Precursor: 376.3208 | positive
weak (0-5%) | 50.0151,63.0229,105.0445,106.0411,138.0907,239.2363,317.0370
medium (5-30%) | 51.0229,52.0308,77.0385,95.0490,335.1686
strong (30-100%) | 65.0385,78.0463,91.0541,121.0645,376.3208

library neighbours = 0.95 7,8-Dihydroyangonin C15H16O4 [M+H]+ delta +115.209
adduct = [M+H]+
formula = C24H41NO2
precursor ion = C24H42NO2+
class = Benzenoids / Phenol ethers
np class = Fatty acids / Fatty amides
smiles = CCCCCCCCCCCCCCCC(=O)NCc1cccc(OC)c1
name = N-(3-Methoxybenzyl)palmitamide
reported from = Lepidium meyenii
instrument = Orbitrap ID-X, MSn scans merged into one pseudo-MS2
collision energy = stepped or merged NCE 20/30/40/60
